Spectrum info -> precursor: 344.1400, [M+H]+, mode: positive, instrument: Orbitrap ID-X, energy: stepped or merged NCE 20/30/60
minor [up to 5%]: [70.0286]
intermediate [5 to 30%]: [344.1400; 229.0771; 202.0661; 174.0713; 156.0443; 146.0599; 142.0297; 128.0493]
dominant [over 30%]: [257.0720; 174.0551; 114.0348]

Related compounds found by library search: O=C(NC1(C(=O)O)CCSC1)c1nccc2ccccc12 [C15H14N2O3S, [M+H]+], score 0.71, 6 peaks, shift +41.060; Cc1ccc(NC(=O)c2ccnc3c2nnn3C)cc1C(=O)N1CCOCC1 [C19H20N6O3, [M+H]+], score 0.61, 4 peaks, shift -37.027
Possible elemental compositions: C18H18FN3O3 (-1.4 ppm), C18H21ClF3N (+3.7 ppm), C13H21F4N3OS (-4.1 ppm), C11H23F2N5OS2 (+4.4 ppm), C12H23ClFN3O5 (+4.9 ppm); 32 CHNOPSFCl formulas within 5 ppm
Neutral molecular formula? C18H18FN3O3
Neutral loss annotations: C4H9NO (morpholine) to 257.0720
Which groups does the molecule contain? amide; benzene ring; pyridine; morpholine; aryl fluoride
Molecule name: 5-fluoro-N-[4-methyl-3-(morpholine-4-carbonyl)phenyl]pyridine-2-carboxamide
Annotated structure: Cc1ccc(NC(=O)c2ccc(F)cn2)cc1C(=O)N1CCOCC1
